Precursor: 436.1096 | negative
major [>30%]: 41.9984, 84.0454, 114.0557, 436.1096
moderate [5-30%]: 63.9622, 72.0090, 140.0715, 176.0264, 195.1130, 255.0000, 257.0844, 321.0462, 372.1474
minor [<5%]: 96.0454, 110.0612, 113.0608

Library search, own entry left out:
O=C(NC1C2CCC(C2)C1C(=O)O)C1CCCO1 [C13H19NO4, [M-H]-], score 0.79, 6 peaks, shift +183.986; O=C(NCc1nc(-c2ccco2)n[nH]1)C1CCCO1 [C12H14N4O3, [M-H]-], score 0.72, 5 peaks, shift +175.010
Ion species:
[M-H]-
Candidate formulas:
C18H17F6N3O3 (-1.2 ppm), C20H24ClN3O4S (-1.7 ppm), C20H21ClF5NO2 (-2.8 ppm), C16H27Cl2F2NO6 (-3.4 ppm), C14H27F3N3O3PS2 (-3.4 ppm); 120 CHNOPSFCl formulas within 5 ppm
MolecularFormula:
C20H24ClN3O4S
Elemental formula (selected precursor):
C20H23ClN3O4S-
Peak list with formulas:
372.1474 C20H23ClN3O2-; 321.0462 C15H14ClN2O2S-; 257.0844 C15H14ClN2-; 140.0715 C7H10NO2-; 114.0557 C5H8NO2-; 84.0454 C4H6NO-; 72.0090 C2H2NO2-; 41.9984 CNO-
What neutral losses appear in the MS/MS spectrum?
O2S (sulfur dioxide) to 372.1474
Diagnostic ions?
41.9984 = cyanate
Write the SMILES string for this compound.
c1(C2=C(C)C(N3CCC(NC(=O)C4CCCO4)CC3)=NS2(=O)=O)cccc(Cl)c1
Exam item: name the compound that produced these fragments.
N-{1-[5-(3-CHLOROPHENYL)-4-METHYL-1,1-DIOXIDO-3-ISOTHIAZOLYL]-4-PIPERIDINYL}TETRAHYDRO-2-FURANCARBOXAMIDE
MS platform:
Orbitrap ID-X, MSn scans merged into one pseudo-MS2
Collision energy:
stepped or merged NCE 20/30/40/60
